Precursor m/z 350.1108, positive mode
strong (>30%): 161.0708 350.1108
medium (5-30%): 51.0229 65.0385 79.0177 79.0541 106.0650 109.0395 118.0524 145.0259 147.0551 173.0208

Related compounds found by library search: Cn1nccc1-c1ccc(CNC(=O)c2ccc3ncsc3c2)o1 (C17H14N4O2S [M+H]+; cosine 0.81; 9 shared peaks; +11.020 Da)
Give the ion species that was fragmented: [M+H]+
Determine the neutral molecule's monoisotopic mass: 349.1038
Candidate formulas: C17H14F3N3O2 (-0.8 ppm), C8H16F4N7O2P (-1.1 ppm), C15H19N5OS2 (+1.2 ppm), C14H15F4N3O3 (-4.1 ppm), C9H22Cl2FN7S (+4.8 ppm); 46 CHNOPSFCl formulas within 5 ppm
Suggest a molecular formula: C17H14F3N3O2
Please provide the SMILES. c1(C(F)(F)F)ccccc1C(=O)NCc1ccc(-c2ccnn2C)o1
Which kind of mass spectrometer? Orbitrap ID-X, MSn scans merged into one pseudo-MS2
Which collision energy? NCE 20/40/45/60 merged
